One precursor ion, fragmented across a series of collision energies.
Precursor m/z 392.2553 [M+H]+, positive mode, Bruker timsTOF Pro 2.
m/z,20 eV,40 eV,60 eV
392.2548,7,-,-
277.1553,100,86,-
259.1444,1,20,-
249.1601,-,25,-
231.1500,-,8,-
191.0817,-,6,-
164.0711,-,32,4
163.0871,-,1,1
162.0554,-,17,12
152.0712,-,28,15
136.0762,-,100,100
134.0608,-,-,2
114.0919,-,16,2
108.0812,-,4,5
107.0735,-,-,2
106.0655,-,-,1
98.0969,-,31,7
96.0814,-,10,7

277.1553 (C15H21N2O3+) rules the low-energy spectrum, and 136.0762 (C8H10NO+) rules the high-energy one.
formula	C21H33N3O4
smiles	CC1(O)CCCN(C(=O)c2c(C)cn(C)c2CC(=O)N2CCCC(C)(O)C2)C1
